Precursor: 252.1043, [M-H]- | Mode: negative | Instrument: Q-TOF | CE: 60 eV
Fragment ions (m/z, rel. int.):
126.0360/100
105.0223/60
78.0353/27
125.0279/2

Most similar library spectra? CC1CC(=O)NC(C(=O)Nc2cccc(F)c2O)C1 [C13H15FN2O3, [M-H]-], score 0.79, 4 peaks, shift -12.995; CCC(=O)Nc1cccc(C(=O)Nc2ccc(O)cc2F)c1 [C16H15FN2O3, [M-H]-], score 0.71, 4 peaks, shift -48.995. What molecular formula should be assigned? C13H16FNO3. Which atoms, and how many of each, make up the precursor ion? C13H15FNO3-. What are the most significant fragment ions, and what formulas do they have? 126.0360 C6H5FNO-, 105.0223 C6H3NO-, 78.0353 C5H4N-. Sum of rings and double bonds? 6. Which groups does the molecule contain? amide, phenol, alcohol, benzene ring, aryl fluoride. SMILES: O=C(CC1(O)CCCC1)Nc1c(O)cccc1F.
